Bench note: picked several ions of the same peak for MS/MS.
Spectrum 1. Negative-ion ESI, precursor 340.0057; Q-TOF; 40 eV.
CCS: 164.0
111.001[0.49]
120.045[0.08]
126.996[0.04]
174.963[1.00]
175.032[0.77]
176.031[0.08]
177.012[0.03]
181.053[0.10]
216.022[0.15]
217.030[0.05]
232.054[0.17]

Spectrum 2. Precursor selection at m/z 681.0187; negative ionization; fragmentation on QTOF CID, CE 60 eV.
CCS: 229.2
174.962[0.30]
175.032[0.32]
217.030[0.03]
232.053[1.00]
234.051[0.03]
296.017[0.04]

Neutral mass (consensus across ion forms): 341.0130 from 340.0057 as [M-H]-, 341.0130 from 681.0187 as [2M-H]-
{"formula": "C14H12ClNO5S", "fragments": "from the [2M-H]- precursor, 174.962 C6H4ClO2S-", "smiles": "CN(c1cccc(O)c1)S(=O)(=O)c1ccc(C(=O)O)c(Cl)c1"}
